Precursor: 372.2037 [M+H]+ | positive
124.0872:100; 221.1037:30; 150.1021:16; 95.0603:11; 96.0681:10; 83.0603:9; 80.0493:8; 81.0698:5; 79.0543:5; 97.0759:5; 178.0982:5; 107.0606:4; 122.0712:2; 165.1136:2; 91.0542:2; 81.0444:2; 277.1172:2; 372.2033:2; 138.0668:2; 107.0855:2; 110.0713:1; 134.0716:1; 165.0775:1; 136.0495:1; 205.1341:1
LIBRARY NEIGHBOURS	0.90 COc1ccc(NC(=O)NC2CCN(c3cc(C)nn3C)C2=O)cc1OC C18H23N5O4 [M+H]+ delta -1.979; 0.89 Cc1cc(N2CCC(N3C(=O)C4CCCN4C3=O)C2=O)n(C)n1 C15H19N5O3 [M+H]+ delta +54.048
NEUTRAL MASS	371.1957
FORMULA	C19H25N5O3
SMILES	Cc1cc(N2CCC(N3C(=O)C4CC5CCCCC5N4C3=O)C2=O)n(C)n1
INSTRUMENT	Bruker timsTOF Pro 2
COLLISION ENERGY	60 eV
CCS	194.6
